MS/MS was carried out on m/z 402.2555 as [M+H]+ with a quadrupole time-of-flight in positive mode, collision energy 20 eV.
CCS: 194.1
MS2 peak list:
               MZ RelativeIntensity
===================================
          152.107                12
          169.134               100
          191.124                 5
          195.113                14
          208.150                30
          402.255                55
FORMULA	C23H32FN3O2
GROUPS	amide; urea; benzene ring; piperidine; aryl fluoride
SMILES	O=C(NCC1(c2cccc(F)c2)CCCCC1)NC1CCN(C(=O)C2CC2)CC1
